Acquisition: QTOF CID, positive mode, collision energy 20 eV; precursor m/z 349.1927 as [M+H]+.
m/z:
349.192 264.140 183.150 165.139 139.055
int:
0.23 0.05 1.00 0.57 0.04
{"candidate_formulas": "C19H25FN2O3 (+1.4 ppm), C17H30FO4P (-3.3 ppm), C14H26ClFN6O (+3.9 ppm); 40 CHNOPSFCl formulas within 10 ppm", "formula": "C19H25FN2O3", "fragments": "264.140 C15H19FNO2+, 183.150 C10H19N2O+, 139.055 C8H8FO+", "groups": "amide; lactam; methoxy; benzene ring; piperidine; aryl fluoride", "smiles": "COc1ccc(F)cc1CC(=O)N1CCCCC1CN1CCCC1=O"}
